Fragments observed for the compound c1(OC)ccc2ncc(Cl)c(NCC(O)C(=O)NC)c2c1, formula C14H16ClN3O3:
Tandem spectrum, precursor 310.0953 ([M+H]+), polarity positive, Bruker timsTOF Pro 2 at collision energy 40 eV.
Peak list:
<mass>166.030 178.030 179.037 180.045 187.087 189.022 190.030 193.030 194.034 205.017 206.024 207.033 209.048 215.082 219.033 221.048 251.059</mass>
<height>0.04 0.09 0.05 0.03 0.02 0.02 0.12 0.02 0.20 0.02 0.03 0.40 0.14 0.02 0.03 0.81 1.00</height>
Collision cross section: 168.0
